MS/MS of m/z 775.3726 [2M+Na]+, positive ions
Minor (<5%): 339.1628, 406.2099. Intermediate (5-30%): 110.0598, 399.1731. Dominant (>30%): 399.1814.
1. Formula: C22H24N4O2
2. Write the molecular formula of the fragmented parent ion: C44H48N8NaO4+
3. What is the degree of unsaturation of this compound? 13
4. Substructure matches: amide, nitrile, benzene ring, pyridine, indole
5. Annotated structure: Cc1[nH]c(=O)c(C#N)c(C)c1CCC(=O)NCCCn1ccc2ccccc21
6. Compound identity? 3-(5-cyano-2,4-dimethyl-6-oxo-1,6-dihydropyridin-3-yl)-N-[3-(1H-indol-1-yl)propyl]propanamide
7. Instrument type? Bruker timsTOF Pro 2
8. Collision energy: 40 eV
